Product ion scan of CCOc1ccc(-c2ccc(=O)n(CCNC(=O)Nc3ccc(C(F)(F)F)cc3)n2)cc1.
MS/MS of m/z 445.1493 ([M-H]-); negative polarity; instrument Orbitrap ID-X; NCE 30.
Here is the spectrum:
41.998 (9), 160.037 (100), 186.042 (6), 215.081 (47), 229.058 (5)
